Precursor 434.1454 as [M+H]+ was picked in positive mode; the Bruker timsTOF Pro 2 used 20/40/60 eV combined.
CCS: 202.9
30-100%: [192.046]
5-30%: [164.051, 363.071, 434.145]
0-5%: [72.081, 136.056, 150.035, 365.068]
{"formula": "C22H22ClF2N3O2", "smiles": "O=C1CCc2cc(C(=O)NCC(c3c(F)cccc3Cl)N3CCCC3)c(F)cc2N1"}
